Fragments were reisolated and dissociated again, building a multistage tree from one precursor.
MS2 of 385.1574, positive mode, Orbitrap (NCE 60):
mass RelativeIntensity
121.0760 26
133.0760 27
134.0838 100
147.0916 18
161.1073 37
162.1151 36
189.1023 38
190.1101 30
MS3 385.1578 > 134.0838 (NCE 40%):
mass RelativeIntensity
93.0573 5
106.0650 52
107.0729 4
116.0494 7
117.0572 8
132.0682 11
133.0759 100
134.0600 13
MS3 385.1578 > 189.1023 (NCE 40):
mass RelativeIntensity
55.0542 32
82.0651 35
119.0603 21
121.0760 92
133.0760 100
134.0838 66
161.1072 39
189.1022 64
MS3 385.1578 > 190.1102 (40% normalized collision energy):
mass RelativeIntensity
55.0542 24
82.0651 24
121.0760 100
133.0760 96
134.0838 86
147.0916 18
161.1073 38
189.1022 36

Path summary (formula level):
C21H25N2O3S+ -(C13H15O3S)-> C8H10N2+
C21H25N2O3S+ -(C10H12O2S)-> C11H13N2O+
C21H25N2O3S+ -(C10H11O2S)-> C11H14N2O+
What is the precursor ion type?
[M+H]+
Neutral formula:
C21H24N2O3S
Structure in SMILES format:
O=C1CCCCN1c1cccc(NS(=O)(=O)c2ccc3c(c2)CCCC3)c1
